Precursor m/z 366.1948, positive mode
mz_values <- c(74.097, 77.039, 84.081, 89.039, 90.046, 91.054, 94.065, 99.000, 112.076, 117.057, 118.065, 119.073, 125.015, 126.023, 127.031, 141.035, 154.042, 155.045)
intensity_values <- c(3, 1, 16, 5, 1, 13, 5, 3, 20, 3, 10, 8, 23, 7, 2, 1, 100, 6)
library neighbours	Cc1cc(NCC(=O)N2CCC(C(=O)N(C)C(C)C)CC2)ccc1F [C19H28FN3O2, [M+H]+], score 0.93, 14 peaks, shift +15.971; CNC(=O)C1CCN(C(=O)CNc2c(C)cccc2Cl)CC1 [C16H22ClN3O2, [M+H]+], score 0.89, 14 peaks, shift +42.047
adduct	[M+H]+
neutral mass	365.1870
candidate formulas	C19H28ClN3O2 (+1.4 ppm), C14H25F6N3O (-7.3 ppm), C12H27N7O4S (+8.2 ppm); 43 CHNOPSFCl formulas within 10 ppm
formula	C19H28ClN3O2
fragments	154.042 C8H9ClN+, 125.015 C7H6Cl+, 112.076 C6H10NO+
smiles	Cc1cc(Cl)ccc1NCC(=O)N1CCC(C(=O)N(C)C(C)C)CC1
instrument	Bruker timsTOF Pro 2
collision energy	60 eV
ccs	187.7
